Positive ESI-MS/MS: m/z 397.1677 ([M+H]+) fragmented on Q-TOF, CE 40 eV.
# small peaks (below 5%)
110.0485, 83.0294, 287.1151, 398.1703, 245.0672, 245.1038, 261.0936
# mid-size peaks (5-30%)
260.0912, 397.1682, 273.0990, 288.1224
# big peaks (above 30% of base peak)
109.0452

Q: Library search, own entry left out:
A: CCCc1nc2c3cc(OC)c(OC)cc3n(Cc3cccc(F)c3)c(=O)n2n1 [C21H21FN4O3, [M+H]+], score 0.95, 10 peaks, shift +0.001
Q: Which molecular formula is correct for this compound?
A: C21H21FN4O3
Q: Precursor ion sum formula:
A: C21H22FN4O3+
Q: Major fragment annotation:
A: 273.0990 C13H13N4O3+; 260.0912 C12H12N4O3+; 109.0452 C7H6F+
Q: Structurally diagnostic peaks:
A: 109.0452 = fluorobenzyl
Q: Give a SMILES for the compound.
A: CCCc1nc2c3cc(OC)c(OC)cc3n(Cc3ccccc3F)c(=O)n2n1
